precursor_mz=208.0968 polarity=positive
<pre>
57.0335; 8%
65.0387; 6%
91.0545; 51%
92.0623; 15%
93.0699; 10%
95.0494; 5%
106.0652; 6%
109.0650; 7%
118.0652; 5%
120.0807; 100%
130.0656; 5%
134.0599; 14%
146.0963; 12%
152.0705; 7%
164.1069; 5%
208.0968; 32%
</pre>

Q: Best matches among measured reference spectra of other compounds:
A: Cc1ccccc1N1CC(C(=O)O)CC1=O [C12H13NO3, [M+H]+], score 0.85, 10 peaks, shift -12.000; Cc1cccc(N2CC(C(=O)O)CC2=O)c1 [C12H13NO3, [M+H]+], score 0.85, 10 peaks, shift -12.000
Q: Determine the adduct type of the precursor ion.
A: [M+H]+
Q: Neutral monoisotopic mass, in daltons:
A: 207.0895
Q: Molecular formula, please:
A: C11H13NO3
Q: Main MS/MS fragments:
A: 146.0963 C10H12N+, 134.0599 C8H8NO+, 120.0807 C8H10N+, 92.0623 C7H8+, 91.0545 C7H7+
Q: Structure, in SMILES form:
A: Cc1cccc(N2CC(CO)OC2=O)c1
Q: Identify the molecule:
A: Toloxatone
Q: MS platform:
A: Orbitrap ID-X
Q: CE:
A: stepped or merged NCE 20/30/60
